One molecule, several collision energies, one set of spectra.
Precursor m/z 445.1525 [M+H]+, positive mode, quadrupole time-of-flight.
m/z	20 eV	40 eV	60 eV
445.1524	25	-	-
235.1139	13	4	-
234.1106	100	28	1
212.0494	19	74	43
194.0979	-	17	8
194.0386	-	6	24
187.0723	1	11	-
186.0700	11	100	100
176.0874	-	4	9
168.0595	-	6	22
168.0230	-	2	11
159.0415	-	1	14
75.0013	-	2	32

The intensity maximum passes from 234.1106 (C11H15F3NO+) at low energy to 186.0700 (C7H12N3OS+) at high energy.
Elemental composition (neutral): C19H23F3N4O3S. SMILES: O=C(NCC(CO)Cc1ccccc1C(F)(F)F)Nc1nnc(C2CCOCC2)s1.
